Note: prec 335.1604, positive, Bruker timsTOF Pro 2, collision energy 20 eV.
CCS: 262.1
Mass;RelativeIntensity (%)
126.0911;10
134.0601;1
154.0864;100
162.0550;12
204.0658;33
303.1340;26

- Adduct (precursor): [M+H]+
- Mass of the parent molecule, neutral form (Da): 334.1529
- Neutral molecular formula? C17H22N2O5
- Peak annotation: 303.1340 C16H19N2O4+; 204.0658 C11H10NO3+; 154.0864 C8H12NO2+
- Proposed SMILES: COC(=O)C(C)(C)N(C)C(=O)CCN1C(=O)COc2ccccc21
